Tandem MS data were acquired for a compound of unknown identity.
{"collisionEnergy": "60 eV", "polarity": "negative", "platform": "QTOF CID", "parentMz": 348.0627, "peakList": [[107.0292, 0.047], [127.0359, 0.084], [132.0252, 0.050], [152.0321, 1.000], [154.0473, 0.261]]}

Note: [M-H]- assumed; M = 348.0627 + 1.0073 = 349.0700 Da.
Elemental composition C16H13F2N3O2S (+0.9 ppm, RDBE 11), picked from 106 formulas within 10 ppm.
Candidate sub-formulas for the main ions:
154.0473 C8H6F2N-, loss of C8H6N2O2S
152.0321 C8H4F2N-, loss of C8H8N2O2S
127.0359 C7H5F2-, loss of C9H7N3O2S
Spectrum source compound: O=C(Nc1nc(C2CC2)cs1)C(=O)N1CCc2c(F)cc(F)cc21, C16H13F2N3O2S.
